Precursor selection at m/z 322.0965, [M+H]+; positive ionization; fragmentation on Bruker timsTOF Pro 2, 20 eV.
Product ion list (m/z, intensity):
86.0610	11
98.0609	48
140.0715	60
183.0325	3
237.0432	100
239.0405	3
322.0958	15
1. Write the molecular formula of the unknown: C15H16ClN3O3
2. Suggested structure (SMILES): COc1c(Cl)cccc1-c1noc(CCN2CCCC2=O)n1
